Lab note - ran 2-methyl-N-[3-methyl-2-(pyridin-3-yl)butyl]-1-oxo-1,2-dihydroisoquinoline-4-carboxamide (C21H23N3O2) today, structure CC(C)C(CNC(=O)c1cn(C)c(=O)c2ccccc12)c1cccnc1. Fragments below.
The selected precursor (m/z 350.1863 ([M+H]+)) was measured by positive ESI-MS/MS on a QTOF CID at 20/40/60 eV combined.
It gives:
	92.050;44
	106.066;48
	120.082;178
	132.082;99
	133.089;54
	148.113;266
	158.061;24
	160.077;52
	186.056;223
	350.188;999
Ion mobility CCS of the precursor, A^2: 190.6
